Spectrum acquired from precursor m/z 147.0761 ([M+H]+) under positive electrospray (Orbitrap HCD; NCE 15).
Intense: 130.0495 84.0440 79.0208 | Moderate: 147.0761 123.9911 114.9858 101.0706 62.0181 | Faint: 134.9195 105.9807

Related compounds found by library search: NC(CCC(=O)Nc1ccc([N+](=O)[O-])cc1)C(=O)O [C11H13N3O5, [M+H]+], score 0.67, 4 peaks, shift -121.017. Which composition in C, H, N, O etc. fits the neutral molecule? C5H10N2O3. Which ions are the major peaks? 130.0495 C5H8NO3+, 101.0706 C4H9N2O+, 84.0440 C4H6NO+. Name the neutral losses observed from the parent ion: H3N (ammonia) to 130.0495; CH2O2 (formic acid (or H2O + CO)) to 101.0706. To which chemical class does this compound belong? Carboxylic acids and derivatives / Amino acids, peptides, and analogues. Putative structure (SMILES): NC(=O)CCC(N)C(=O)O. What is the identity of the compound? glutamine. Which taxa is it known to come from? Caenorhabditis elegans, Homo sapiens, Solanum lycopersicum, among others.
